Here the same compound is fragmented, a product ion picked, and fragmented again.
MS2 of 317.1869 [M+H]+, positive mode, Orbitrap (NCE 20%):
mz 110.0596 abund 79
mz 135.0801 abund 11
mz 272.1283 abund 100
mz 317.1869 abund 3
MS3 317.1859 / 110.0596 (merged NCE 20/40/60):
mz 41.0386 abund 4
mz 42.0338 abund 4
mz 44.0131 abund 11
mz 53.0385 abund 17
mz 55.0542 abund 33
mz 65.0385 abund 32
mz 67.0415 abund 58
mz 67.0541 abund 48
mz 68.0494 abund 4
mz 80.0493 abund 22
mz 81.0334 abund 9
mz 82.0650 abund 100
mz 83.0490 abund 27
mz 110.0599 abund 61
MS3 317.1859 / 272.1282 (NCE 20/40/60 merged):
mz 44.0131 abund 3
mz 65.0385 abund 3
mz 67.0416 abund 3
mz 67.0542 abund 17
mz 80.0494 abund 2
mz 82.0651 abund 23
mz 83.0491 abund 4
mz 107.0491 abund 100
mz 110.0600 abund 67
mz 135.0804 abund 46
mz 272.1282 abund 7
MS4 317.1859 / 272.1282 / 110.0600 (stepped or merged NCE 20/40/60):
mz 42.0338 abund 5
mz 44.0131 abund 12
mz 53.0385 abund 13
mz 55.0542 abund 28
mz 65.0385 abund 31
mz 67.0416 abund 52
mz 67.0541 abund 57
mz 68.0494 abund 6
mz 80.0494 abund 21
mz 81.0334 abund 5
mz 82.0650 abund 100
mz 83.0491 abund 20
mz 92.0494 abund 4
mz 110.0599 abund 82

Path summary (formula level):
C18H25N2O3+, minus C12H17NO2 gives C6H8NO+
C18H25N2O3+, minus C2H7N gives C16H18NO3+, minus C10H10O2 gives C6H8NO+
{"formula": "C18H24N2O3", "smiles": "CCOc1ccc(CC(=O)NCC(c2ccco2)N(C)C)cc1"}
